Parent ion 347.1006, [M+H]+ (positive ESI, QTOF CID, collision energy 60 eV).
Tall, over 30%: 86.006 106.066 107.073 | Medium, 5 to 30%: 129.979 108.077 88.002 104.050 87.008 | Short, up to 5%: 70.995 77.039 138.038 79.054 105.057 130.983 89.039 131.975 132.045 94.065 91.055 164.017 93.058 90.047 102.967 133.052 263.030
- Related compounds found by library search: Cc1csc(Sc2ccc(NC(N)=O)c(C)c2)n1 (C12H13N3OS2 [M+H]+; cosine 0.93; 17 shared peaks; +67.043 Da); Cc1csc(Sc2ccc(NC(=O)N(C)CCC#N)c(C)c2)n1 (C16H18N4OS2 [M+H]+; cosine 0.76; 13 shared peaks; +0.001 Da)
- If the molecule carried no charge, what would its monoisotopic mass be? 346.0922
- What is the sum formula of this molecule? C16H18N4OS2
- Major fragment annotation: 107.073 C7H9N+; 106.066 C7H8N+; 86.006 C3H4NS+
- Which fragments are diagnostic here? 77.039 = phenyl
- Which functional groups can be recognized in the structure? nitrile; urea; benzene ring; thiazole
- Structure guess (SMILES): Cc1csc(Sc2ccc(NC(=O)NCC(C)C#N)c(C)c2)n1
